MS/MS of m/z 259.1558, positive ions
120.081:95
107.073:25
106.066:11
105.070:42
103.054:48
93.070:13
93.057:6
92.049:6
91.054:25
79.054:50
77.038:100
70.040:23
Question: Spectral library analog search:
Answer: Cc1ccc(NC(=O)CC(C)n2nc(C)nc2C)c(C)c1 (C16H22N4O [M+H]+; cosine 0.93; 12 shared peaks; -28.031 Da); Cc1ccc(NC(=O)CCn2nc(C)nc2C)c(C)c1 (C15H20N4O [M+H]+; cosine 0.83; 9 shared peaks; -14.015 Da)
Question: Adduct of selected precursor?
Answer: [M+H]+
Question: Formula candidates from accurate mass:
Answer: C6H20ClFN8 (+0.7 ppm), C14H18N4O (+1.8 ppm), C14H26S2 (+3.6 ppm); 10 CHNOPSFCl formulas within 10 ppm
Question: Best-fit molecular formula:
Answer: C14H18N4O
Question: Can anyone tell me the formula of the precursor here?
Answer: C14H19N4O+
Question: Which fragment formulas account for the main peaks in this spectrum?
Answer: 120.081 C8H10N+; 105.070 C8H9+; 103.054 C8H7+; 91.054 C7H7+; 77.038 C6H5+
Question: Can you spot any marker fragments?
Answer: 77.038 = phenyl
Question: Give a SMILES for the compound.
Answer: n1cnn(C(C)CC(=O)Nc2ccc(C)cc2C)c1
Question: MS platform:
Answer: Bruker timsTOF Pro 2
Question: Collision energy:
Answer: 60 eV
Question: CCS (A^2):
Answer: 167.2
